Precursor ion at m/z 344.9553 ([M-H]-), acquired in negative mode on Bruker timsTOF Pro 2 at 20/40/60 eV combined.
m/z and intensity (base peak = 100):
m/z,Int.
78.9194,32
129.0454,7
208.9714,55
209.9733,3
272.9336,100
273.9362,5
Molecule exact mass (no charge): 345.9623. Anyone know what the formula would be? C11H11BrN2O4S. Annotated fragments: 272.9336 C8H6BrN2O2S-, 78.9194 Br-. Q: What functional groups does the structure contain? carboxylic acid; nitrile; sulfonamide; benzene ring; aryl bromide. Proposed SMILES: c1cc(S(=O)(=O)N(C)CCC(=O)O)cc(Br)c1C#N.
